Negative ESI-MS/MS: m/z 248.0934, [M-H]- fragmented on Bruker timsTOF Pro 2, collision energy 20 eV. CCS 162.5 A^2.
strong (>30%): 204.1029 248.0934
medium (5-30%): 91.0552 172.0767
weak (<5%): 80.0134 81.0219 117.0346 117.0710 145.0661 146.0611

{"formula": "C13H15NO4", "smiles": "COC1CN(C(=O)Cc2cccc(C(=O)O)c2)C1"}
